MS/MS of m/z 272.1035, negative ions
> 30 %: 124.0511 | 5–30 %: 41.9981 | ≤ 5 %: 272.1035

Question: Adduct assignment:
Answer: [M-H]-
Question: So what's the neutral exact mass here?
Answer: 273.1113
Question: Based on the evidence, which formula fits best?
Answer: C14H15N3O3
Question: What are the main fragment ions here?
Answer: 124.0511 C5H6N3O-; 41.9981 CNO-
Question: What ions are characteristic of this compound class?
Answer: 41.9981 = cyanate
Question: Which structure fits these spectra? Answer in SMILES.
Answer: C(=O)(O)C(CNC(=O)c1ccnn1C)c1ccccc1
Question: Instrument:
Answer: Orbitrap ID-X
Question: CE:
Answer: NCE 15%
